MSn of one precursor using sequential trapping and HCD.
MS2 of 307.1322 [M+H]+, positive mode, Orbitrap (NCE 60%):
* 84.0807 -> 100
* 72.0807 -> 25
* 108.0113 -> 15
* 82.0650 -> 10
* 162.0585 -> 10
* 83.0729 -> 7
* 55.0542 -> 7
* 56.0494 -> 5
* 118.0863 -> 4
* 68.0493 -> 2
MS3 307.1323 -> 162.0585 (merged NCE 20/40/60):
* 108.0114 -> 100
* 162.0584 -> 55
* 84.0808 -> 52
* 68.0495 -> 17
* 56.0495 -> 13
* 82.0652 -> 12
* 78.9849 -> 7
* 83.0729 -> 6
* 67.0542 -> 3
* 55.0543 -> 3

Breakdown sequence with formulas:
C12H23N2O5S+ -(C6H11NO3)-> C6H12NO2S+
Deduce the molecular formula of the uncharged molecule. C12H22N2O5S. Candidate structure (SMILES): O=C(O)CN(CCC)C(=O)C1CCN(S(C)(=O)=O)CC1.
